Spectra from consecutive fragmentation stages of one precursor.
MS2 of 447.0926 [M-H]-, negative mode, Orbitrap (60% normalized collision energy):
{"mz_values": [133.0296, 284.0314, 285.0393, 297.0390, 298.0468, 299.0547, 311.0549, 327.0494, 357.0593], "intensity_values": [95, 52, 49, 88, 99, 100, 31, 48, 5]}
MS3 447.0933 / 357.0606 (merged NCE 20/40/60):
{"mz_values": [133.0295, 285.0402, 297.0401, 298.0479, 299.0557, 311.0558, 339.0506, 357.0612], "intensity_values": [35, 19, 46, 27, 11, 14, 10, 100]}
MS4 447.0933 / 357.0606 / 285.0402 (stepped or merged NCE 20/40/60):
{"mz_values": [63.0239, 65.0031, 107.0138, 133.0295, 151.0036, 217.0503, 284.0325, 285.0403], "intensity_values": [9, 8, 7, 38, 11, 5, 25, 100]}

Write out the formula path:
C21H19O11-, minus C3H6O3 gives C18H13O8-, minus C3H4O2 gives C15H9O6-
What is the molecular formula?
C21H20O11
Class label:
Phenylpropanoids and polyketides > Flavonoids > Flavonoid glycosides
Which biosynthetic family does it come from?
Shikimates and Phenylpropanoids > Flavonoids
Substance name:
Orientin
Translate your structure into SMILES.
O=c1cc(-c2ccc(O)c(O)c2)oc2c(C3OC(CO)C(O)C(O)C3O)c(O)cc(O)c12
Taxa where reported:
Passiflora incarnata, Vitex polygama, Trollius chinensis and 90 more
